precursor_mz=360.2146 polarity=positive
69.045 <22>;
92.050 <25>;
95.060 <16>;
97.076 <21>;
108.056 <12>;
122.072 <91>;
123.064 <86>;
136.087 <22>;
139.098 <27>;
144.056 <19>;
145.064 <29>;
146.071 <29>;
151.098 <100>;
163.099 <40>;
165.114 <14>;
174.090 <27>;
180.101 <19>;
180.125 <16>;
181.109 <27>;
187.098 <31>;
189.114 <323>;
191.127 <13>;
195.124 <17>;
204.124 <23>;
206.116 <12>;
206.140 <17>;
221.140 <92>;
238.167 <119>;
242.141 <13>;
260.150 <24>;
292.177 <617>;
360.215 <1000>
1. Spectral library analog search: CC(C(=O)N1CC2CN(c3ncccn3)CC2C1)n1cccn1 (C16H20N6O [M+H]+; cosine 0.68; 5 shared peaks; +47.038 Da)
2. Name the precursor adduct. [M+H]+
3. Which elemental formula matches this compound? C17H25N7O2
4. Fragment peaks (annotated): 292.177 C14H22N5O2+, 238.167 C11H20N5O+, 221.140 C11H17N4O+, 189.114 C10H13N4+, 151.098 C7H11N4+
5. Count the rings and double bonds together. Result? 9
6. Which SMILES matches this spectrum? COC1CN(c2ccnc(N(C)C)n2)CC1NC(=O)CCn1cccn1
7. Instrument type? Bruker timsTOF Pro 2
8. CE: stepped 20/40/60 eV
9. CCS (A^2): 186.5
